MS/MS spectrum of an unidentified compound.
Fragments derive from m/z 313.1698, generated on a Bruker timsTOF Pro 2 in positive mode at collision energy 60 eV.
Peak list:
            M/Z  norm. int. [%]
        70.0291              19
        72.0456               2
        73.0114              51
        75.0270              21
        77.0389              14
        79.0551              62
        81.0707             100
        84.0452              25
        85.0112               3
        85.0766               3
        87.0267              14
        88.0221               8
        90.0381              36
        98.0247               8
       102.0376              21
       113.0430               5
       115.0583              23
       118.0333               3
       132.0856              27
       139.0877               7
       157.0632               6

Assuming [M+H]+, what neutral mass results? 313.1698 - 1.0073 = 312.1625 Da.
A 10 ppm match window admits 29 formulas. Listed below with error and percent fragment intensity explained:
C14H24N4O2S +1.7 ppm, 99%
C12H23F3N4S +9.5 ppm, 93%
C9H22F2N8S -9.9 ppm, 93%
Discriminating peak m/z 139.0877: C14H24N4O2S explains as C7H11N2O+; C12H23F3N4S has no candidate.
Most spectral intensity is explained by C14H24N4O2S; it sits at +1.7 ppm with RDBE 5.
Explained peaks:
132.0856 C6H14NS+, loss of C8H11N3O2
115.0583 C6H11S+, loss of C8H14N4O2
90.0381 C3H8NS+, loss of C11H17N3O2
84.0452 C4H6NO+, loss of C10H19N3OS
81.0707 C6H9+, loss of C8H16N4O2S
79.0551 C6H7+, loss of C8H18N4O2S
73.0114 C3H5S+, loss of C11H20N4O2
Substructures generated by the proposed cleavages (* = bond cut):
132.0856 *N1CC(C)SC(C)C1
115.0583 *CC(C)SC(C)C*
Spectrum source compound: CC1CN(C(=O)NCCc2nc(C(C)C)no2)CC(C)S1, C14H24N4O2S.
